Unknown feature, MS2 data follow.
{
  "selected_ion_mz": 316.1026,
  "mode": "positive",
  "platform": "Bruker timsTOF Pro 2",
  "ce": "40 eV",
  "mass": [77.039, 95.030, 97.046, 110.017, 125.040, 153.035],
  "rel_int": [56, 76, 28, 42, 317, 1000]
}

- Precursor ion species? [M+H]+
- Neutral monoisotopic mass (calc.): 315.0941
- Calculated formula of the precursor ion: C14H19FNO4S+
- Label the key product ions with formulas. 153.035 C8H6FO2+, 125.040 C7H6FO+, 95.030 C6H4F+
- Which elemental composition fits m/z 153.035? C8H6FO2+
- Which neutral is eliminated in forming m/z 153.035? C6H13NO2S
- Molecular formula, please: C14H18FNO4S
- Total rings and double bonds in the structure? 6
- Structural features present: amide, methoxy, benzene ring, aryl fluoride
- Molecular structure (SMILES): COc1cc(C(=O)N(C)CC2CCS(=O)(=O)C2)ccc1F
